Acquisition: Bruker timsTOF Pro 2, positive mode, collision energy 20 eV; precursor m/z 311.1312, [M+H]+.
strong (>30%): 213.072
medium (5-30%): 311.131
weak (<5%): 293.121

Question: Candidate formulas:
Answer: C17H15FN4O (+3.0 ppm), C13H20F2O6 (+3.6 ppm), C12H24ClN2O3P (+8.4 ppm); 38 CHNOPSFCl formulas within 10 ppm
Question: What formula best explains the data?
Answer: C17H15FN4O
Question: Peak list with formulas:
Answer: 213.072 C14H10FO+
Question: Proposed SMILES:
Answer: Cc1ccc(-c2ccc(C(=O)NCc3nnc[nH]3)c(F)c2)cc1
Question: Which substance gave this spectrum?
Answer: 3-fluoro-4'-methyl-N-[(4H-1,2,4-triazol-3-yl)methyl]-[1,1'-biphenyl]-4-carboxamide
